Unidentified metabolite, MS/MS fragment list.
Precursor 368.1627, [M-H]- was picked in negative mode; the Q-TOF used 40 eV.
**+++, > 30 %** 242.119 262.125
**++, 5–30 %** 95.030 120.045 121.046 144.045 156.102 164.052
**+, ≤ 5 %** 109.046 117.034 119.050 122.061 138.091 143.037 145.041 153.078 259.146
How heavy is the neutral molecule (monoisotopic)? 369.1689. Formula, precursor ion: C20H22N3O4-. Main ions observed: 242.119 C15H16NO2-; 164.052 C12H6N-; 156.102 C8H14NO2-; 144.045 C9H6NO-; 120.045 C7H6NO-. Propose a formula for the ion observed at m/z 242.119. C15H16NO2-. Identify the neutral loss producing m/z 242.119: C5H6N2O2. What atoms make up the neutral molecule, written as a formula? C20H23N3O4. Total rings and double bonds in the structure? 11. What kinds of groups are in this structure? carboxylic acid; amide; benzene ring; pyrazole. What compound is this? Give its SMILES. Cc1c(C(=O)O)cnn1-c1ccc(C(=O)NC2CCCC3OCCC23)cc1. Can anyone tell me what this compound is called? 5-methyl-1-{4-[(octahydro-1-benzofuran-4-yl)carbamoyl]phenyl}-1H-pyrazole-4-carboxylic acid.
